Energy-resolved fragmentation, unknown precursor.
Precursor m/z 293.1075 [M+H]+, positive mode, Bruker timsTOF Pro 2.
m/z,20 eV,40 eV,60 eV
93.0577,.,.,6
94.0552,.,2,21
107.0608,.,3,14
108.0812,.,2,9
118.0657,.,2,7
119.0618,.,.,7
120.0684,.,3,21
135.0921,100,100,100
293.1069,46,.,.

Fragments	135.0921 C8H11N2+; 120.0684 C7H8N2+; 107.0608 C6H7N2+
Formula	C13H16N4O2S
Smiles	O=S(=O)(NCc1cn2c(n1)CCCC2)c1cccnc1
